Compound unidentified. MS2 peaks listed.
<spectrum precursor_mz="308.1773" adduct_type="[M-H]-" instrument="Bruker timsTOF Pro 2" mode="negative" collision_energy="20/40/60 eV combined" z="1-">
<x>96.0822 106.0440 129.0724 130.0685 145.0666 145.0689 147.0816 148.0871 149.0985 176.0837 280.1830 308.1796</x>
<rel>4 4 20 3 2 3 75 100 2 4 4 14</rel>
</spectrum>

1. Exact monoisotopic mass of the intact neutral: 309.1841
2. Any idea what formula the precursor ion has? C19H22N3O-
3. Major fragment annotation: 280.1830 C18H22N3-, 147.0816 C10H11O-, 130.0685 C9H8N-, 129.0724 C10H9-, 106.0440 C5H4N3-
4. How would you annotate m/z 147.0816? C10H11O-
5. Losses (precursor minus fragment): CO (carbon monoxide) to 280.1830
6. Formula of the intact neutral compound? C19H23N3O
7. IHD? 10
8. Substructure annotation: alcohol; aniline nitrogen; benzene ring; pyrimidine
9. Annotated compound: (1s,3s)-3-{[(2-cyclopropyl-6-methylpyrimidin-4-yl)amino]methyl}-3-phenylcyclobutan-1-ol
10. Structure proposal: Cc1cc(NCC2(c3ccccc3)CC(O)C2)nc(C2CC2)n1
